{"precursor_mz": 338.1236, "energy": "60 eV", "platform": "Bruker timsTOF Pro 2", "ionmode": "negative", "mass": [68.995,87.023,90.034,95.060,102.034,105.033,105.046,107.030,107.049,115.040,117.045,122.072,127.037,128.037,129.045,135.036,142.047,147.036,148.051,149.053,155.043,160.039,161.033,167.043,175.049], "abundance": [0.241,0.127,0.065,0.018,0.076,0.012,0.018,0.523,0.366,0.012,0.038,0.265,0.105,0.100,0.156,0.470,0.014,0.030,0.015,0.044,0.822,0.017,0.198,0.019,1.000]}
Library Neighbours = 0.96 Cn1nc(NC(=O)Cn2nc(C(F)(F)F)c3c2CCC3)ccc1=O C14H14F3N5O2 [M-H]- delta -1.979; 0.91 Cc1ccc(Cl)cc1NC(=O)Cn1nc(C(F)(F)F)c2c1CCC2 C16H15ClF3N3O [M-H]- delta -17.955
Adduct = [M-H]-
Formula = C15H16F3N5O
Smiles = CCc1ncc(NC(=O)Cn2nc(C(F)(F)F)c3c2CCC3)cn1
